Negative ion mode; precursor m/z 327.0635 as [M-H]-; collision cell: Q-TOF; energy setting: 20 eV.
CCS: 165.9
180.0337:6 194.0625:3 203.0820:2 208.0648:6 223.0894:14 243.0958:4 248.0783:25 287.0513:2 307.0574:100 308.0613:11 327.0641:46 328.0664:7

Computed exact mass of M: 328.0705
Predicted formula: C11H15F3N2O4S
Major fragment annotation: 307.0574 C11H13F2N2O4S-
Determine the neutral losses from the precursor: FH (hydrogen fluoride) to 307.0574
Please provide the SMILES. CCCN(CC(F)(F)F)C(=O)c1ccc(S(=O)(=O)NC)o1
